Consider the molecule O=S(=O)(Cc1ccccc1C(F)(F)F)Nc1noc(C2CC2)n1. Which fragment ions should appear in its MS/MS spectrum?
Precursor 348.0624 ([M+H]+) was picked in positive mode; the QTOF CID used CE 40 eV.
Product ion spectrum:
# Big peaks (over 30%)
159.0426 [C8H6F3+]
# Mid-size peaks (5 to 30%)
109.0455, 134.0411, 154.0471
# Small peaks (up to 5%)
127.0361, 244.0884
